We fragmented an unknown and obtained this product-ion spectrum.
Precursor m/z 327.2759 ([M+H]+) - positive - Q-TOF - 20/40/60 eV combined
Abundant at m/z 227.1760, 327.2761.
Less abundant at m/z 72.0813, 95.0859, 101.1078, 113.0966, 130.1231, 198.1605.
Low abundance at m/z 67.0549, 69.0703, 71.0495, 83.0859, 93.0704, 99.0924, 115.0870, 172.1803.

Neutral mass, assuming [M+H]+: 327.2759 - 1.0073 = 326.2686 Da.
Elemental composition C17H34N4O2 (+1.4 ppm, RDBE 3), picked from 5 formulas within 10 ppm.
Sub-formulas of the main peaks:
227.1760 C12H23N2O2+, loss of C5H12N2
198.1605 C10H20N3O+, loss of C7H15NO
130.1231 C7H16NO+, loss of C10H19N3O
113.0966 C7H13O+, loss of C10H22N4O
101.1078 C5H13N2+, loss of C12H22N2O2
95.0859 C7H11+, loss of C10H24N4O2
72.0813 C4H10N+, loss of C13H25N3O2
Pieces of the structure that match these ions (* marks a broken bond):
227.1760 *C(C)(C)CNC(=O)NC(C)C1CCOCC1
198.1605 *C(=O)NCC(C)(C)N1CCN(C)CC1
130.1231 *NC(C)C1CCOCC1
113.0966 *C(C)C1CCOCC1
Matched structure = 3-[2-methyl-2-(4-methylpiperazin-1-yl)propyl]-1-[1-(oxan-4-yl)ethyl]urea, C17H34N4O2, C1CN(C(C)(C)CNC(=O)NC(C)C2CCOCC2)CCN1C
The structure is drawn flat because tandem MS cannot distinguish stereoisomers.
